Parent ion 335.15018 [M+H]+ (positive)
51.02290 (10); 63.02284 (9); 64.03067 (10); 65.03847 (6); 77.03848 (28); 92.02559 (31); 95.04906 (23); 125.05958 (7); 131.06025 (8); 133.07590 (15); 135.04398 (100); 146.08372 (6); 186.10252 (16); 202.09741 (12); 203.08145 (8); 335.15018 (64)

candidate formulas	C19H18N4O2 (-0.2 ppm), C9H16F2N10O2 (+1.0 ppm), C10H24ClFN4O5 (+2.9 ppm), C9H24FN4O6P (+3.5 ppm); 28 CHNOPSFCl formulas within 5 ppm
formula	C19H18N4O2
smiles	COc1ccc(-c2nc(CCn3c(C)nc4ccccc43)no2)cc1
instrument	Orbitrap ID-X, MSn scans merged into one pseudo-MS2
collision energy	NCE 20/40/45/60 merged
